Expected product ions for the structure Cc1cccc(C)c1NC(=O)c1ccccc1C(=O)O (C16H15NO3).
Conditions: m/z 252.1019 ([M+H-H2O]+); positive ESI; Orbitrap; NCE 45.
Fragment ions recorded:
79.054 46 C6H7+
95.049 14 C6H7O+
103.054 22 C8H7+
105.033 9 C7H5O+
105.070 100 C8H9+
130.029 42 C8H4NO+
133.028 59 C8H5O2+
219.068 8 C15H9NO+
224.107 9 C15H14NO+
234.092 13 C16H12NO+
252.103 21 C16H14NO2+
